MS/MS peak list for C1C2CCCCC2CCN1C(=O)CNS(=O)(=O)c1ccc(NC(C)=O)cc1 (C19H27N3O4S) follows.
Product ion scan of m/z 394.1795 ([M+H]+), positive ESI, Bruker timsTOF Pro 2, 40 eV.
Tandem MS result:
{[81.0710,13][C6H9+] [93.0344,11][C6H5O+] [108.0455,34][C6H6NO+] [123.1177,9][C9H15+] [134.0611,100][C8H8NO+] [138.1290,16][C9H16N+] [140.1443,48][C9H18N+] [156.0122,11][C6H6NO2S+] [166.1235,54][C10H16NO+] [197.1657,25][C11H21N2O+] [198.0229,76][C8H8NO3S+] [259.1123,83]}
CCS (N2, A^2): 200.1
